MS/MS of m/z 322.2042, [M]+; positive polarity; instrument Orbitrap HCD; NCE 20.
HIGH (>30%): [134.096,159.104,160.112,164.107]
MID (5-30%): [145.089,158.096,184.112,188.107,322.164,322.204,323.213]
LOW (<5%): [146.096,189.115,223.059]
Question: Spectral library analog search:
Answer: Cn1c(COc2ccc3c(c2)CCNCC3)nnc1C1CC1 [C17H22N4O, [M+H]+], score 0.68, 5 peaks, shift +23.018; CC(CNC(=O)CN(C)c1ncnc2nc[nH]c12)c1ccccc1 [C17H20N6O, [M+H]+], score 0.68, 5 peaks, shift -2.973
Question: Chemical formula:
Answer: C21H26N2O
Question: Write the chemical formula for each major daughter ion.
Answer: 184.112 C13H14N+, 164.107 C10H14NO+, 160.112 C11H14N+, 159.104 C11H13N+, 134.096 C9H12N+
Question: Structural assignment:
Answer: Cc1ccc(NCC(O)Cn2c(C)c(C)c3ccccc32)cc1C
